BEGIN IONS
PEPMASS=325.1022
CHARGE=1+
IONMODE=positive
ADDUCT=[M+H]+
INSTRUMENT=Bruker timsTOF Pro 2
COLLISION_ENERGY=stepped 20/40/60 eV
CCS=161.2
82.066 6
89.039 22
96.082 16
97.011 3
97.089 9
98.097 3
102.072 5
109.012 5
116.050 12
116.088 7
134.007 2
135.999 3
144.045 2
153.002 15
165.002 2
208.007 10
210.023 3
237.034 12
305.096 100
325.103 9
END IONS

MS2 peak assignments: 305.096 C15H17N2O3S+, 208.007 C9H6NO3S+, 96.082 C6H10N+. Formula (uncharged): C15H17FN2O3S. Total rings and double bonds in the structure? 8. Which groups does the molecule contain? sulfonamide, benzene ring, piperidine. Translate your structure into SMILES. CC1(F)CCCN(S(=O)(=O)c2ccccc2-c2ccno2)C1.
